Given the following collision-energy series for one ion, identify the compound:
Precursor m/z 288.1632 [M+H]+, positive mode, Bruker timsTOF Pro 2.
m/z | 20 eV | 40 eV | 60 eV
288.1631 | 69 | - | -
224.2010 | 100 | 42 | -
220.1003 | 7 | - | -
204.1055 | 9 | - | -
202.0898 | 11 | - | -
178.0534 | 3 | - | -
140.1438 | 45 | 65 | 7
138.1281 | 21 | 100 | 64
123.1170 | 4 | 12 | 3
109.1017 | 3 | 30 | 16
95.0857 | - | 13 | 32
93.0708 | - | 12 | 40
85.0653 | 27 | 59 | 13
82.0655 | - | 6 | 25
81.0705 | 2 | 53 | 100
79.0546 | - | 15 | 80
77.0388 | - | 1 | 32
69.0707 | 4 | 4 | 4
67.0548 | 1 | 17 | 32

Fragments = 202.0898 C9H16NO2S+, 140.1438 C9H18N+, 138.1281 C9H16N+, 123.1170 C9H15+, 109.1017 C8H13+, 95.0857 C7H11+, 93.0708 C7H9+, 85.0653 C5H9O+
Formula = C14H25NO3S
Smiles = CC1CCC2(CCN(S(=O)(=O)C3CCOC3C)C2)C1
